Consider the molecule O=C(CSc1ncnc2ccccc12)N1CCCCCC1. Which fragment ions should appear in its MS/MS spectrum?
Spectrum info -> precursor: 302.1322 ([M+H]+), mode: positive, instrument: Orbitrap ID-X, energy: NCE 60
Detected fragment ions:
strong (>30%): 98.0962 [C6H12N+]
medium (5-30%): 203.0277 [C10H7N2OS+] 175.0326 [C9H7N2S+] 131.0603 [C8H7N2+] 129.0446 [C8H5N2+] 112.1119 [C7H14N+] 81.0696 [C6H9+] 62.0184 58.0649 [C3H8N+] 56.0493 [C3H6N+] 55.0540 [C4H7+] 44.0493 [C2H6N+]
weak (<5%): 83.0852 [C6H11+] 70.0649 [C4H8N+] 69.0696 [C5H9+] 61.0106 46.9950 [CH3S+]
